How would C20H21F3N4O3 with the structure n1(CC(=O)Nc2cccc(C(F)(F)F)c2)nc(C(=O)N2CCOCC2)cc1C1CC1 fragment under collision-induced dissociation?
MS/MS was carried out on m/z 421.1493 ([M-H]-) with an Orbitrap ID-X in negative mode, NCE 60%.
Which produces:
big peaks, over 30%: 147.056 [C8H7N2O-]. mid-size peaks, 5 to 30%: 41.998 [CNO-]; 106.016; 119.061 [C7H7N2-]; 120.045 [C7H6NO-]; 121.076 [C7H9N2-]; 132.032 [C7H4N2O-]; 160.037 [C7H5F3N-]; 186.016; 306.085.
